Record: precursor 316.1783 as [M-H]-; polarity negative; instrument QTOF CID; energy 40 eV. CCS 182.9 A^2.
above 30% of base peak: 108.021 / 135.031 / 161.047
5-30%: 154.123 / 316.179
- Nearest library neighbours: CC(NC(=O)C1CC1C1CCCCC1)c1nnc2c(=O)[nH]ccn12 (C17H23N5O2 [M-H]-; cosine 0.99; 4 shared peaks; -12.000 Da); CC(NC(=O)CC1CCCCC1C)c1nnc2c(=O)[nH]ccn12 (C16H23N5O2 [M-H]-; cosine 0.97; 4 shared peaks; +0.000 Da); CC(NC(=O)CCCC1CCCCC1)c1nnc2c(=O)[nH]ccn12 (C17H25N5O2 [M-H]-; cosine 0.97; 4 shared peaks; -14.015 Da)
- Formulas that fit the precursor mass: C16H23N5O2 (+1.3 ppm), C11H26F3N5S (-1.7 ppm), C13H24FN5O3 (-2.3 ppm), C14H22F3N5 (+9.0 ppm); 15 CHNOPSFCl formulas within 10 ppm
- What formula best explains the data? C16H23N5O2
- What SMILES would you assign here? C(C)(CC1CCCC1)C(=O)NC(C)c1nnc2c(=O)[nH]ccn12
